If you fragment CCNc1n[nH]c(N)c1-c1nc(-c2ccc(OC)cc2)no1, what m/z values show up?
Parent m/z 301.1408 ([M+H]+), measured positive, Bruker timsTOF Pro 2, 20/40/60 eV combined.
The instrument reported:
125.0469 <25>
135.0676 <45>
153.0781 <48>
256.0835 <12> = C12H10N5O2+
272.1022 <11> = C12H12N6O2+
273.1098 <30> = C12H13N6O2+
284.1148 <14> = C14H14N5O2+
301.1414 <100> = C14H17N6O2+
CCS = 177.5
